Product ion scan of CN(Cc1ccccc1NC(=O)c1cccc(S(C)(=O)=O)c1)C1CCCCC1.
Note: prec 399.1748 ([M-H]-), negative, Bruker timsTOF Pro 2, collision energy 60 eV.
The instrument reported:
63.962:41[O2S-] 78.987:999[CH3O2S-] 92.026:54 92.029:29 132.045:38[C8H6NO-] 155.016:40 155.022:32
CCS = 198.2
